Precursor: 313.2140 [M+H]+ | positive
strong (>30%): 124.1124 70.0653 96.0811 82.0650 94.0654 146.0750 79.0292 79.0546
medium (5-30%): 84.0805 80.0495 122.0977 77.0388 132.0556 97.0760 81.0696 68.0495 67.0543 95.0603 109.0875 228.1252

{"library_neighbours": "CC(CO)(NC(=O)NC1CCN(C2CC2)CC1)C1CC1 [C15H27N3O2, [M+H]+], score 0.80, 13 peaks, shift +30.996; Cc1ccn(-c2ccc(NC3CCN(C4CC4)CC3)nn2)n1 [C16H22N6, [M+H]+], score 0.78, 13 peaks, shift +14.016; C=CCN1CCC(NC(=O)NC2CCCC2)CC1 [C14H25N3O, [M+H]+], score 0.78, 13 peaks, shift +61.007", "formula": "C17H24N6", "diagnostic_ions": "84.0805 = tetrahydropyridinium (piperidine type)", "rdbe": "9", "smiles": "Cc1cc(C)n(-c2ccc(NC3CCN(C4CC4)CC3)nn2)n1", "instrument": "Bruker timsTOF Pro 2", "collision_energy": "60 eV", "ccs": "175.9"}
